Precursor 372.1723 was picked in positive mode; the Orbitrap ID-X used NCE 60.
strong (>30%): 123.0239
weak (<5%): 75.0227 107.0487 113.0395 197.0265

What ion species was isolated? [M+H]+
Which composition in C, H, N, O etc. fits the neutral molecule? C20H22FN3O3
Loss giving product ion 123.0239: C13H19N3O2
IHD? 11
Annotation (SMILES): O=C(NC1CCN(C(=O)c2ccccc2F)CC1)c1onc2c1CCCC2
